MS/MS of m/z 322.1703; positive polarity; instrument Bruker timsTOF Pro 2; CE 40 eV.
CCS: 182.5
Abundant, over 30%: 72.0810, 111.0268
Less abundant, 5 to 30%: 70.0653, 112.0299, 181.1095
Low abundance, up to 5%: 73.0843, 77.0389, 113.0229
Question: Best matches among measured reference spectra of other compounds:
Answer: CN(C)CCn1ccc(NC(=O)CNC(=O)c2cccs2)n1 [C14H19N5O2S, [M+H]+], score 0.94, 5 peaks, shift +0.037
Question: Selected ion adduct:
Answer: [M+H]+
Question: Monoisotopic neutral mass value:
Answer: 321.1623
Question: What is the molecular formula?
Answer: C15H23N5OS
Question: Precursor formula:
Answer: C15H24N5OS+
Question: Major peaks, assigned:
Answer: 181.1095 C8H13N4O+; 111.0268 C6H7S+; 72.0810 C4H10N+; 70.0653 C4H8N+
Question: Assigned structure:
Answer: Cc1ccc(CN(C)C(=O)Nc2cnn(CCN(C)C)c2)s1
